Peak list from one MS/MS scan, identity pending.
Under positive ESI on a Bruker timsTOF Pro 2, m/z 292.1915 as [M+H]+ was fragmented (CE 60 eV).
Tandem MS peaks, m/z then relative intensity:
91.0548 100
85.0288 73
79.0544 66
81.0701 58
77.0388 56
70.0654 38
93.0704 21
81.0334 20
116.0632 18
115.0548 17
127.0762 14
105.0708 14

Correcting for [M+H]+, the parent compound comes out at 292.1915 - 1.0073 = 291.1842 Da.
Mass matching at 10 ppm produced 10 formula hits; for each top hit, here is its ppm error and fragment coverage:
C17H25NO3 +2.7 ppm, 100%
C15H22FN5 -5.8 ppm, 82%
C11H26N5O2P +6.2 ppm, 62%
C10H22FN7O2 +8.0 ppm, 62%
C12H23F2N5O -9.8 ppm, 62%
A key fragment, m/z 85.0288, matches C4H5O2+ derived from C17H25NO3 and has no counterpart in C15H22FN5.
Fragment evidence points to C17H25NO3; deviation +2.7 ppm, 6 rings plus double bonds.
Main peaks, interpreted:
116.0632 C9H8+, loss of C8H18NO3
93.0704 C7H9+, loss of C10H17NO3
91.0548 C7H7+, loss of C10H19NO3
85.0288 C4H5O2+, loss of C13H21NO
81.0701 C6H9+, loss of C11H17NO3
81.0334 C5H5O+, loss of C12H21NO2
79.0544 C6H7+, loss of C11H19NO3
77.0388 C6H5+, loss of C11H21NO3
70.0654 C4H8N+, loss of C13H18O3; pyrrolinium (proline/pyrrolidine immonium)
Which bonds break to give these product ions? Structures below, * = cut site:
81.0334 *Cc1ccc(*)o1
70.0654 *C1CCCN1*
Best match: CCc1ccc(C2CCCN2C(=O)CCC2CCCO2)o1 [C17H25NO3]
